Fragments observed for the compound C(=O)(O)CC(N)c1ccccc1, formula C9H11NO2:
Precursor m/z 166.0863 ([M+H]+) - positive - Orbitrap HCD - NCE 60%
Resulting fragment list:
mass & int \\
77.0383 & 5 \\
79.0539 & 100 \\
95.0489 & 21 \\
103.0540 & 6 \\
107.0489 & 8 \\
